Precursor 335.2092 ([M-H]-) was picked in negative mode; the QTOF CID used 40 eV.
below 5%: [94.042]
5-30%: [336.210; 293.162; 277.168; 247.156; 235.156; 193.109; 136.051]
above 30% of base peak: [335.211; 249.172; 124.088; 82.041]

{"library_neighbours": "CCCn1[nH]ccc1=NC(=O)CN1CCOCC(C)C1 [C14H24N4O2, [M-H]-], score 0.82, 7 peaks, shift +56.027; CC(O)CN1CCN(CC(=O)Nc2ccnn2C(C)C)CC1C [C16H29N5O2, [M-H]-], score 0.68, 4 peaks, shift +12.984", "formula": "C17H28N4O3", "fragments": "293.162 C14H21N4O3-; 277.168 C14H21N4O2-; 249.172 C13H21N4O-; 247.156 C13H19N4O-; 235.156 C12H19N4O-; 136.051 C6H6N3O-; 124.088 C6H10N3-; 82.041 C3H4N3-", "neutral_losses": "C3H6 (propene) to 293.162", "smiles": "CCCn1[nH]ccc1=NC(=O)CN1CC(C)(C)OC2(CCOC2)C1"}
